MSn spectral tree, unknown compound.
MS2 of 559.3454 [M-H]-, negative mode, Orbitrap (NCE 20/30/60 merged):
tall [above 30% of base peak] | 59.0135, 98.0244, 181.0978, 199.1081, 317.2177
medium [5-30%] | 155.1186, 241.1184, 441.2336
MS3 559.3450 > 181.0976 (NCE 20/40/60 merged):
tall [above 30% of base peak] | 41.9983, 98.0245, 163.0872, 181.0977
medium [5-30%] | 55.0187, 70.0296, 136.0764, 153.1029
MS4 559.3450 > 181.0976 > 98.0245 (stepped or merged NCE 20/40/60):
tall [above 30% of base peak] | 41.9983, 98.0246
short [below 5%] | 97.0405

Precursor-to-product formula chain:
C25H47N6O8- -(C16H34N4O6)-> C9H13N2O2- -(C5H9N)-> C4H4NO2-
Suggest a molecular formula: C25H48N6O8. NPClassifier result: Fatty acids / Fatty amides / N-acyl amines. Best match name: deferoxamine. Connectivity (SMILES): CC(=O)N(O)CCCCCNC(=O)CCC(=O)N(O)CCCCCNC(=O)CCC(=O)N(O)CCCCCN.
